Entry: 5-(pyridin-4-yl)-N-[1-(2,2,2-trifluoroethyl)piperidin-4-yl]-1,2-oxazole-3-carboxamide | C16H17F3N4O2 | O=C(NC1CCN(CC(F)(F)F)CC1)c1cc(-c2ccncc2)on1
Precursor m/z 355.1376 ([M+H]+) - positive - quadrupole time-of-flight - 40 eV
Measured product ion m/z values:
BIG PEAKS [30-100%]: [147.0560 166.0845 [C7H11F3N+]]
MID-SIZE PEAKS [5-30%]: [79.0429 110.0222 [C3H3F3N+] 112.0377 [C3H5F3N+] 119.0612 138.0536 [C5H7F3N+] 173.0354 [C9H5N2O2+]]
SMALL PEAKS [0-5%]: [120.0455 124.0380 [C4H5F3N+] 164.0689 [C7H9F3N+]]
CCS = 183.2
